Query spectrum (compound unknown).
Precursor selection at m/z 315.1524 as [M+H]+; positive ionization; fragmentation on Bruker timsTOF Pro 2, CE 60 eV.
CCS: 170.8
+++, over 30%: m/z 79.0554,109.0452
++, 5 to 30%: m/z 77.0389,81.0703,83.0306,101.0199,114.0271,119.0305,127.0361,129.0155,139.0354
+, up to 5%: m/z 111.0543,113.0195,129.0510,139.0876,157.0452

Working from [M+H]+: M = 315.1524 - 1.0073 = 314.1451 Da.
Accurate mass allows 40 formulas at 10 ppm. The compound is C15H20F2N2O3 (+2.9 ppm, 6 rings plus double bonds).
The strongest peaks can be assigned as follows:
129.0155 C6H3F2O+, loss of C9H18N2O2
127.0361 C7H5F2+, loss of C8H16N2O3
109.0452 C7H6F+, loss of C8H15FN2O3; fluorobenzyl
81.0703 C6H9+, loss of C9H12F2N2O3
77.0389 C6H5+, loss of C9H16F2N2O3; phenyl
Output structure O=C(NCCOc1ccc(F)cc1F)NCCC1(O)CCC1, formula C15H20F2N2O3.
